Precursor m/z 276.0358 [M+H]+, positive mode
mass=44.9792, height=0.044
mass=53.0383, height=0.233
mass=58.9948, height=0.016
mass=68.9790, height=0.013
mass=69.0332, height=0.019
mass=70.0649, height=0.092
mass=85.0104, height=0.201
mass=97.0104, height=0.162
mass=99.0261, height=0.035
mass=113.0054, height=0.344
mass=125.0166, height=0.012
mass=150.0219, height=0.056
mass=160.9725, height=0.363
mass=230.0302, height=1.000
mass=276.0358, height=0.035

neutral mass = 275.0286
formula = C10H13NO4S2
precursor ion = C10H14NO4S2+
fragments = 230.0302 C9H12NO2S2+; 160.9725 C5H5O2S2+; 97.0104 C5H5S+; 85.0104 C4H5S+; 53.0383 C4H5+
diagnostic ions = 70.0649 = pyrrolinium (proline/pyrrolidine immonium)
rdbe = 5
smiles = Cc1ccc(S(=O)(=O)N2CCCC2C(=O)O)s1
name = 1-[(5-methylthiophen-2-yl)sulfonyl]pyrrolidine-2-carboxylic acid
instrument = Orbitrap ID-X
collision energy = NCE 15/20/60 merged
